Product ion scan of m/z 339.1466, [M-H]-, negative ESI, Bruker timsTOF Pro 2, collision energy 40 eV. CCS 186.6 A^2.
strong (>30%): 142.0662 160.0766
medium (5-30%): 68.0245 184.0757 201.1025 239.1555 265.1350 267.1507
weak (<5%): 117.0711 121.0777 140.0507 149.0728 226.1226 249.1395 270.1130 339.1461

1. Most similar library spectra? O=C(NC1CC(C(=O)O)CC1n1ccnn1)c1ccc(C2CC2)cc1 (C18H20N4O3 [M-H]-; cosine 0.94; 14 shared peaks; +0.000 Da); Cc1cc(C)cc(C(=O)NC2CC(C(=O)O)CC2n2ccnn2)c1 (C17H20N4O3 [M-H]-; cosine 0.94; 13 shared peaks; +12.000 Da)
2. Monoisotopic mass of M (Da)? 340.1535
3. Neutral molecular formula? C18H20N4O3
4. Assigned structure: O=C(NC1CC(C(=O)O)CC1n1ccnn1)c1ccc2c(c1)CCC2
